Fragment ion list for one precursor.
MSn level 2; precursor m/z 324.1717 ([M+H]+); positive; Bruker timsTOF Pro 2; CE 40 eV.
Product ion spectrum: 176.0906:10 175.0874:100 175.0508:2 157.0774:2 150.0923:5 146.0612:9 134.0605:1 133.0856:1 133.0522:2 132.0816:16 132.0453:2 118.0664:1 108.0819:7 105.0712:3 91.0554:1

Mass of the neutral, [M+H]+ basis: 324.1717 - 1.0073 = 323.1644 Da
27 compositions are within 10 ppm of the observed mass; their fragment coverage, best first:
C12H18FN9O +8.0 ppm, 84%
C16H22FN3O3 -0.3 ppm, 83%
C19H21N3O2 +3.2 ppm, 83%
Equal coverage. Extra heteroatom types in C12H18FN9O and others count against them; C19H21N3O2 stands (+3.2 ppm, RDBE 11).
Peak-by-peak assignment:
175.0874 C10H11N2O+, loss of C9H11NO
150.0923 C9H12NO+, loss of C10H10N2O
146.0612 C9H8NO+, loss of C10H14N2O
132.0816 C9H10N+, loss of C10H12N2O2
108.0819 C7H10N+, loss of C12H12N2O2
The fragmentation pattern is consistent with Cc1ccccc1NC(=O)CC(C)Nc1ccc2c(c1)C(=O)NC2, formula C19H21N3O2.
